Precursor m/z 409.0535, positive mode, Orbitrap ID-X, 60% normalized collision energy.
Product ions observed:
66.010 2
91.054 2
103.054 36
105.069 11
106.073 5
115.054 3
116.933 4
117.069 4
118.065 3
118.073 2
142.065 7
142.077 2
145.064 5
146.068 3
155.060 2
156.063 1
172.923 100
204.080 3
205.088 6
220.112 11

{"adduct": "[M+H]+", "neutral_mass": "408.0473", "fragments": "172.923 C5H2BrO2+; 105.069 C8H9+; 103.054 C8H7+", "formula": "C21H17BrN2O2", "smiles": "c1cccc(C(CNC(=O)c2ccc(Br)o2)c2c[nH]c3ccccc23)c1"}
